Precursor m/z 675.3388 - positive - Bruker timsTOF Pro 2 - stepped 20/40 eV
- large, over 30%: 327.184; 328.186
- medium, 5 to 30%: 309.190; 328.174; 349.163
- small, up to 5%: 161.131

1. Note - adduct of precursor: [2M+Na]+
2. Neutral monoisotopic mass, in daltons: 326.1743
3. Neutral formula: C18H22N4O2
4. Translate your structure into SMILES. Cc1ccccc1C(=O)NCC(=O)N1CCCC(c2ccn[nH]2)C1
